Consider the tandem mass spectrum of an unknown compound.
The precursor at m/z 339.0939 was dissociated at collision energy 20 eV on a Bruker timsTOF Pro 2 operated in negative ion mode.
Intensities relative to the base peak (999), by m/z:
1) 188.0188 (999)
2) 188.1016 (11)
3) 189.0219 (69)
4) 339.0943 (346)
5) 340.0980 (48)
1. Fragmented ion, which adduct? [M-H]-
2. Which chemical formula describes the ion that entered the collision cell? C14H16FN4O3S-
3. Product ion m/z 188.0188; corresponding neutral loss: C7H9N3O
4. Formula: C14H17FN4O3S
5. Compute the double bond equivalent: 8
6. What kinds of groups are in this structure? sulfonamide; benzene ring; aryl fluoride
7. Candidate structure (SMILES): Cc1ccc(F)cc1S(=O)(=O)NCc1nnc(C2CCOC2)[nH]1
